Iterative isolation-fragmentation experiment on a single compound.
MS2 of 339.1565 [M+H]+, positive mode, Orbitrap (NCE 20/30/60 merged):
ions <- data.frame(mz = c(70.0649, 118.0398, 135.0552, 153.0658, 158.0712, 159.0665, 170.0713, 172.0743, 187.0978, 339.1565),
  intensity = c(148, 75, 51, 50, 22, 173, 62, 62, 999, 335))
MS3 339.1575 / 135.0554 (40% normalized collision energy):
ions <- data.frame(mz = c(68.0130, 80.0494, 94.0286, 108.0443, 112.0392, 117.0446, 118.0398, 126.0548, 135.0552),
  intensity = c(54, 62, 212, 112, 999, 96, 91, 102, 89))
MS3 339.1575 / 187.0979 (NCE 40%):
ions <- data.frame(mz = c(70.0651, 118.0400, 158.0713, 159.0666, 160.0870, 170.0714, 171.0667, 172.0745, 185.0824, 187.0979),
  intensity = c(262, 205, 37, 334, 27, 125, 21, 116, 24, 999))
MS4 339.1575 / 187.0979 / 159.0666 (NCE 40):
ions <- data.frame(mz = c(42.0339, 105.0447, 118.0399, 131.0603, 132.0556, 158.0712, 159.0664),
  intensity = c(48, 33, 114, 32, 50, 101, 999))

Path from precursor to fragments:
C17H19N6O2+, minus C10H12N4O gives C7H7N2O+
C17H19N6O2+, minus C7H8N2O2 gives C10H11N4+, minus C2H4 gives C8H7N4+
Q: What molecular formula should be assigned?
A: C17H18N6O2
Q: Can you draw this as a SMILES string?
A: c1cc(OC2CCN(c3ncnc4[nH]ccc34)C2)cc(C(=O)NC)n1
